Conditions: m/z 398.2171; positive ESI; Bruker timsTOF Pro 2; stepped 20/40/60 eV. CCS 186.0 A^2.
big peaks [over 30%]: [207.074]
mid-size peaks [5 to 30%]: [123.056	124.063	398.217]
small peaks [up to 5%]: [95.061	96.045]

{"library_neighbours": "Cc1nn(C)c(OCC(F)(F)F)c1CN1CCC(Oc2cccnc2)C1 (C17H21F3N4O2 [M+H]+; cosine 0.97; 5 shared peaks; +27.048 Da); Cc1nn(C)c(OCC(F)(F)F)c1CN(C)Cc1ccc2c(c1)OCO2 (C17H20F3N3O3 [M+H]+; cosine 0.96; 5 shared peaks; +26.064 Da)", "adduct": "[M+H]+", "formula": "C19H26F3N5O", "fragments": "207.074 C8H10F3N2O+, 123.056 C6H7N2O+, 95.061 C5H7N2+", "smiles": "Cc1cccc(NCC2CCN(Cc3c(C)nn(C)c3OCC(F)(F)F)C2)n1"}
